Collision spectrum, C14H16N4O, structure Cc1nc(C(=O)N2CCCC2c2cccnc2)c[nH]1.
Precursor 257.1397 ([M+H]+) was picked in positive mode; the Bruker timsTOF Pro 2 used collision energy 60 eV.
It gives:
Dominant (> 30 %)	81.045 [C4H5N2+] / 109.040 [C5H5N2O+] / 117.058 [C8H7N+] / 118.066 [C8H8N+]
Intermediate (5–30 %)	80.050 [C5H6N+] / 91.055 [C7H7+] / 106.066 [C7H8N+] / 115.055 [C9H7+] / 120.081 [C8H10N+] / 130.066 [C9H8N+]
Minor (≤ 5 %)	70.066 [C4H8N+] / 89.039 [C7H5+]
